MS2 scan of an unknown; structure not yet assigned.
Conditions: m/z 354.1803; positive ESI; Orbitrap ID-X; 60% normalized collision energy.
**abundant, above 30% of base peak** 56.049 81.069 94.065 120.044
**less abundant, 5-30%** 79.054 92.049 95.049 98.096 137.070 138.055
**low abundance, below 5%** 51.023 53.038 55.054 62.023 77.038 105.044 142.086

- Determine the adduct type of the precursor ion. [M+H]+
- What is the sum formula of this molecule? C20H23N3O3
- Can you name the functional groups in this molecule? urea, carbamate, benzene ring
- What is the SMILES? c1cccc(NC(=O)OC2CCCC(NC(=O)Nc3ccccc3)C2)c1
